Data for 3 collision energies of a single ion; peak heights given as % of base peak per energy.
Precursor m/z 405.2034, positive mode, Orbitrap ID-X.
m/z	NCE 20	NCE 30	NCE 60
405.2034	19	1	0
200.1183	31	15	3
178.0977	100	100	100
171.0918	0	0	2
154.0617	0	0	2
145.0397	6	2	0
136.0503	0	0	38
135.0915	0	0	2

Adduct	[M+H]+
Fragments	200.1183 C12H14N3+, 178.0977 C9H12N3O+, 136.0503 C6H6N3O+
Formula	C22H24N6O2
Smiles	Cn1nc2c(c1NC(=O)C(=O)N1CCc3c(cnn3-c3ccccc3)C1)CCCC2
